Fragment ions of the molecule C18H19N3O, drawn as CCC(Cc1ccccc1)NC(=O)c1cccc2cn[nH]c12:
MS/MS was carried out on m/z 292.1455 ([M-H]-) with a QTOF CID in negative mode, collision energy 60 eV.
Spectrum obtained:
**HIGH [30-100%]** 117.045 [C7H5N2-]
**MID [5-30%]** 115.030 [C7H3N2-]; 142.041 [C8H4N3-]
**LOW [0-5%]** 91.054 [C7H7-]
CCS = 174.0
